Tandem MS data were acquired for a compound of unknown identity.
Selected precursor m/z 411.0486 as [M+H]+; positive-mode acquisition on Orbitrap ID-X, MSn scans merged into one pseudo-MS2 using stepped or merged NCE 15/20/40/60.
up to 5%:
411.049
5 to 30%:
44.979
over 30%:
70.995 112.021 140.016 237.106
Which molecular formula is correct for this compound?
C16H19BrN4O2S
Identify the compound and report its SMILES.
Cc1nc(C)c(C(=O)N2CCCC(COc3ncc(Br)cn3)C2)s1
